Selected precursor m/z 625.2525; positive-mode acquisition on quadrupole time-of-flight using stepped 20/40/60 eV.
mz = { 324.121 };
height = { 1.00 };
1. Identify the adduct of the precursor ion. [2M+Na]+
2. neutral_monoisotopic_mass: 301.1314
3. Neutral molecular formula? C17H19NO4
4. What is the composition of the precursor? C34H38N2NaO8+
5. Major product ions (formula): 324.121 C17H19NNaO4+
6. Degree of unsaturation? 9
